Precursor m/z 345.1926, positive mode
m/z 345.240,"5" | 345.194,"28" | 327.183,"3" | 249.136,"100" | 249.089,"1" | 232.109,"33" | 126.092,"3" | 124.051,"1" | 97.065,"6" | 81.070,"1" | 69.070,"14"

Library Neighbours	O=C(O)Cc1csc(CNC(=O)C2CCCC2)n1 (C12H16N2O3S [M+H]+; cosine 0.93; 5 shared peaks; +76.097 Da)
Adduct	[M+H]+
Formula	C18H24N4O3
Groups	amide
Smiles	Cc1nc(-c2noc(C3CCC(NC(=O)C4CCCC4)CC3)n2)co1
Instrument	Orbitrap ID-X
Collision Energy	NCE 20%
